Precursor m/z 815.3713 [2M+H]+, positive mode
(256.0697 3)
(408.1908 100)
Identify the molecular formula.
C21H24F3N3O2
For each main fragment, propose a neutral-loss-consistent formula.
256.0697 C11H9F3N3O+
Predicted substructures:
amide; benzene ring; pyrazole; trifluoromethyl
Identify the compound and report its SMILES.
O=C(NC1CCC2(CCOCC2)CC1)c1cccc(-n2nccc2C(F)(F)F)c1
Which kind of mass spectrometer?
Bruker timsTOF Pro 2
Which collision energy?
40 eV
Collision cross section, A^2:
287.9
